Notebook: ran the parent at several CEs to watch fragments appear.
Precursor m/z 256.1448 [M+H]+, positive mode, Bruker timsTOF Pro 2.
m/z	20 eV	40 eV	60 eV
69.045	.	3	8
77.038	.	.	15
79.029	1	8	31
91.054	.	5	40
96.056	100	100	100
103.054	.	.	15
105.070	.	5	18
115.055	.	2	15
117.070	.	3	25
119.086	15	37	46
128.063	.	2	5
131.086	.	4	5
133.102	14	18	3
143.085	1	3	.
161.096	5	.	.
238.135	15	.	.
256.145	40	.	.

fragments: 238.135 C15H16N3+, 133.102 C10H13+, 119.086 C9H11+, 117.070 C9H9+, 115.055 C9H7+, 105.070 C8H9+, 103.054 C8H7+, 96.056 C4H6N3+
formula: C15H17N3O
smiles: n1ccnc(NC(=O)CCc2cc(C)cc(C)c2)c1
